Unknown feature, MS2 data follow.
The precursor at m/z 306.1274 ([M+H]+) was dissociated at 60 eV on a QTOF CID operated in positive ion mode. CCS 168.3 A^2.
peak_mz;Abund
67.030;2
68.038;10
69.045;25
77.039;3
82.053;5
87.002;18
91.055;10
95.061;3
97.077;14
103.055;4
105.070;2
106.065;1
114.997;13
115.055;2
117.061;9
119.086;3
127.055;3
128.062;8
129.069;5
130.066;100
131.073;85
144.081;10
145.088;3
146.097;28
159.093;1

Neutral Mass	305.1198
Precursor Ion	C15H20N3O2S+
Diagnostic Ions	91.055 = benzyl/tropylium
Formula	C15H19N3O2S
Groups	aniline nitrogen, sulfonamide, benzene ring, imidazole
Smiles	CCn1cncc1S(=O)(=O)N1CCCc2ccc(C)cc21
Name	1-[(1-ethyl-1H-imidazol-5-yl)sulfonyl]-7-methyl-1,2,3,4-tetrahydroquinoline
